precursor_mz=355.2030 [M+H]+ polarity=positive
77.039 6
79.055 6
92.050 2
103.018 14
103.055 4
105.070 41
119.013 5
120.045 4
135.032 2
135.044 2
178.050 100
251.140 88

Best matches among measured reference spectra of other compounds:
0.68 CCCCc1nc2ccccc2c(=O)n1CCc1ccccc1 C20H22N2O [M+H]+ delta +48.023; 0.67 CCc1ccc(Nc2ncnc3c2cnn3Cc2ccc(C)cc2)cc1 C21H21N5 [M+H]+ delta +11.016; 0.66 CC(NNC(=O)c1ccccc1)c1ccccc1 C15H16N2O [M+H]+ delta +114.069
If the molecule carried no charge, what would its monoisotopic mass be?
354.1943
Which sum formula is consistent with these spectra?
C21H26N2O3
Elemental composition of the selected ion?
C21H27N2O3+
Fragment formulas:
251.140 C13H19N2O3+, 178.050 C9H8NO3+, 119.013 C7H3O2+, 105.070 C8H9+, 103.055 C8H7+, 103.018 C7H3O+, 79.055 C6H7+, 77.039 C6H5+
Key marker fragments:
77.039 = phenyl
Groups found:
amide; methoxy; benzene ring
Best-matching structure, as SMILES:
CCCCN(C(=O)c1cc(C(N)=O)ccc1OC)C(C)c1ccccc1
Instrument:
Bruker timsTOF Pro 2
Which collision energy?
stepped 20/40/60 eV
Collision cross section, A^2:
187.0
